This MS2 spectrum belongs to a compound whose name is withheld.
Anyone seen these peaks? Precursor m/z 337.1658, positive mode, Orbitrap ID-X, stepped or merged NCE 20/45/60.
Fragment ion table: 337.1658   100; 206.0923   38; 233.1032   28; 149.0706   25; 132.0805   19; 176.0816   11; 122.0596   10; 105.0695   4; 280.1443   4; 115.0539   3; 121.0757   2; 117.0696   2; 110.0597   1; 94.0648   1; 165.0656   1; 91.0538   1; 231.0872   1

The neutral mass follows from [M+H]+ as 337.1658 - 1.0073 = 336.1585 Da.
Candidates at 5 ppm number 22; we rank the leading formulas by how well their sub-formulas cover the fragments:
C19H20N4O2 -0.3 ppm, 100%
C16H21FN4O3 -3.7 ppm, 100%
C10H22FN8O2P -0.6 ppm, 98%
Parsimony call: C19H20N4O2 (-0.3 ppm, RDBE 12) beats C16H21FN4O3, which covers the fragments equally but needs more heteroatom kinds.
Fragment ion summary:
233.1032 C11H13N4O2+, loss of C8H8
206.0923 C10H12N3O2+, loss of C9H9N
176.0816 C9H10N3O+, loss of C10H11NO
132.0805 C9H10N+, loss of C10H11N3O2
105.0695 C8H9+, loss of C11H12N4O2
Bond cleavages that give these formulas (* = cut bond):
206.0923 *c1c(C)cnc2c1c(=O)n(C)c(=O)n2C
132.0805 *N1CCc2ccccc2C1
Result: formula C19H20N4O2, SMILES Cc1cnc2c(c1N1CCc3ccccc3C1)c(=O)n(C)c(=O)n2C
